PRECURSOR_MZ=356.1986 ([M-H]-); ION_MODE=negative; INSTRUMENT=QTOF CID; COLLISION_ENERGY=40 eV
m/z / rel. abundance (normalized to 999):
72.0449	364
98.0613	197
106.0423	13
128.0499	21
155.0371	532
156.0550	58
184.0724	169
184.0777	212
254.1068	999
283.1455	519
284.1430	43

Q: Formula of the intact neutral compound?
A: C20H27N3O3
Q: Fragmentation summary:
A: 284.1430 C16H18N3O2-, 283.1455 C17H19N2O2-, 254.1068 C15H14N2O2-, 184.0777 C12H10NO-, 155.0371 C10H5NO-, 98.0613 C5H8NO-, 72.0449 C3H6NO-
Q: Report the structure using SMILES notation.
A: CCn1cc(CC(=O)N2CCCC(O)(CC(=O)NC)C2)c2ccccc21
